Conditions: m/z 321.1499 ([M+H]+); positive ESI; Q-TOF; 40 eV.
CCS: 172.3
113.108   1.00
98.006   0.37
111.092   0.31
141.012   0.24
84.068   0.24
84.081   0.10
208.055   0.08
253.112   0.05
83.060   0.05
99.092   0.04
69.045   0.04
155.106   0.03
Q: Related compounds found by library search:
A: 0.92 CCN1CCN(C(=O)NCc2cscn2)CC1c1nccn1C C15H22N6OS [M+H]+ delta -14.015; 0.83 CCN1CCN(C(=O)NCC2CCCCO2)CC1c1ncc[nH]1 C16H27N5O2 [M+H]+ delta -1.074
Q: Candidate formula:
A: C14H20N6OS
Q: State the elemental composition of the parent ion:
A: C14H21N6OS+
Q: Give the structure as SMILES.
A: CCN1CCN(C(=O)NCc2cscn2)CC1c1ncc[nH]1
Q: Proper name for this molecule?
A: 4-ethyl-3-(1H-imidazol-2-yl)-N-[(1,3-thiazol-4-yl)methyl]piperazine-1-carboxamide
